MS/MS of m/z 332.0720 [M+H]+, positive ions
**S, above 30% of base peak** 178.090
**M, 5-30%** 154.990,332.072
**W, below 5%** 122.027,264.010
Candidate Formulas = C14H18ClNO4S (+0.7 ppm), C9H15F2N3O6S (-0.7 ppm), C8H10F5N7S (+2.6 ppm), C8H19ClN5O3PS (+3.8 ppm), C12H15ClFN5OS (-6.8 ppm); 79 CHNOPSFCl formulas within 10 ppm
Formula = C14H18ClNO4S
Smiles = CC1(C)CCN(C(=O)c2cc(Cl)ccc2O)CCS1(=O)=O
Instrument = Bruker timsTOF Pro 2
Collision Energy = 20 eV
Ccs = 172.2
